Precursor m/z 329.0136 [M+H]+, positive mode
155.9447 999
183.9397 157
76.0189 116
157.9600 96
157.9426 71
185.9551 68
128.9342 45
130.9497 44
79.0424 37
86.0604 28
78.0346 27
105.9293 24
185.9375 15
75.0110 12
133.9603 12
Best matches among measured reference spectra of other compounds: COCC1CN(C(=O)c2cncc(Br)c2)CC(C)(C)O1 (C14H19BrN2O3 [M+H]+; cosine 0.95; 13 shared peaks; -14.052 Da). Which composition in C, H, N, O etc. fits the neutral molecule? C12H13BrN2O4. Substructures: carboxylic acid; amide; pyridine; morpholine; aryl bromide. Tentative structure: O=C(O)CC1COCCN1C(=O)c1cncc(Br)c1. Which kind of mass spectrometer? Bruker timsTOF Pro 2. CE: 60 eV. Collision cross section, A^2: 165.9.
